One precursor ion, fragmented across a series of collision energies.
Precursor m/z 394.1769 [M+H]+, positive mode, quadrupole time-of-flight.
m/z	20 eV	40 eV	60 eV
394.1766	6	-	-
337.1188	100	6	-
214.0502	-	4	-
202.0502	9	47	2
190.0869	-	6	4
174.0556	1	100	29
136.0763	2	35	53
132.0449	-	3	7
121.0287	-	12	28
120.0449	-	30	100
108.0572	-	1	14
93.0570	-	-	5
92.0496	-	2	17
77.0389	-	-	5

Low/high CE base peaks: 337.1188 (C19H17N2O4+) / 120.0449 (C7H6NO+).
1. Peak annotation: 337.1188 C19H17N2O4+, 202.0502 C11H8NO3+, 174.0556 C10H8NO2+, 136.0763 C8H10NO+, 120.0449 C7H6NO+, 92.0496 C6H6N+
2. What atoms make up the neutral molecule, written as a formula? C22H23N3O4
3. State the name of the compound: N-[4-(cyclopropylcarbamoyl)phenyl]-1-(3-methoxyphenyl)-5-oxopyrrolidine-3-carboxamide
4. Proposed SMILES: COc1cccc(N2CC(C(=O)Nc3ccc(C(=O)NC4CC4)cc3)CC2=O)c1
